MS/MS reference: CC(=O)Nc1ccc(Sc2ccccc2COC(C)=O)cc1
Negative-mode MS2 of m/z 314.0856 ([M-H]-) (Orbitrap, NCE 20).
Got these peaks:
mz,intensity,formula
314.0850,100,C17H16NO3S-
272.0744,39,C15H14NO2S-
59.0133,24,C2H3O2-
150.0553,6,
